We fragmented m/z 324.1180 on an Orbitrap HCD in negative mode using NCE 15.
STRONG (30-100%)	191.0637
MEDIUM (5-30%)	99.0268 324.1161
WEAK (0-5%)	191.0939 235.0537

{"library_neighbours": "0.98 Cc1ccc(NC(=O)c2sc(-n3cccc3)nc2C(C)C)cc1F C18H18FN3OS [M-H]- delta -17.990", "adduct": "[M-H]-", "neutral_mass": "325.1249", "formula": "C18H19N3OS", "precursor_ion": "C18H18N3OS-", "rdbe": "11", "groups": "amide; benzene ring; thiazole", "smiles": "CC(C)c1nc(-n2cccc2)sc1C(=O)NCc1ccccc1", "name": "N-BENZYL-4-(PROPAN-2-YL)-2-(1H-PYRROL-1-YL)-1,3-THIAZOLE-5-CARBOXAMIDE"}
